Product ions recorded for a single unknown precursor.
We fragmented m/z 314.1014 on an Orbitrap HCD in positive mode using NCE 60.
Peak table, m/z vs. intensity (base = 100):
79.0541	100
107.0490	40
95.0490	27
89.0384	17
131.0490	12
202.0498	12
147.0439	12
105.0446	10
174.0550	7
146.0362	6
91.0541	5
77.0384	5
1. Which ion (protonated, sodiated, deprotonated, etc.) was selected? [M+H]+
2. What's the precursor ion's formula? C17H16NO5+
3. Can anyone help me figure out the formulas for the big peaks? 202.0498 C11H8NO3+; 174.0550 C10H8NO2+; 147.0439 C9H7O2+; 131.0490 C9H7O+; 107.0490 C7H7O+; 95.0490 C6H7O+; 89.0384 C7H5+; 79.0541 C6H7+
4. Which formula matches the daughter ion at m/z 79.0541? C6H7+
5. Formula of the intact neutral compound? C17H15NO5
6. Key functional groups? amide, alcohol, benzene ring, furan
7. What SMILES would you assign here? O=C(NCCC(O)c1ccco1)c1cc(=O)c2ccccc2o1
